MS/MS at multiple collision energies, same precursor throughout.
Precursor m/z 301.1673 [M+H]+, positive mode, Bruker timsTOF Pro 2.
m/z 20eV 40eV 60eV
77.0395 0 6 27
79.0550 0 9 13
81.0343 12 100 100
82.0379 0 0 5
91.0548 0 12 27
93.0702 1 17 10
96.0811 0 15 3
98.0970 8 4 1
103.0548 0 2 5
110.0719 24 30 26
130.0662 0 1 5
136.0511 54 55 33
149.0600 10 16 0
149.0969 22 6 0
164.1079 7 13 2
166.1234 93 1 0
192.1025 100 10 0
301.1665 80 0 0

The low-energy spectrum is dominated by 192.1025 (C11H14NO2+), the high-energy spectrum by 81.0343 (C5H5O+).
fragments	192.1025 C11H14NO2+; 166.1234 C10H16NO+; 164.1079 C10H14NO+; 149.0969 C10H13O+; 149.0600 C9H9O2+; 136.0511 C6H6N3O+; 110.0719 C5H8N3+; 96.0811 C6H10N+
formula	C16H20N4O2
smiles	Cc1nnccc1NC(=O)N1CCC(C)CC1c1ccco1
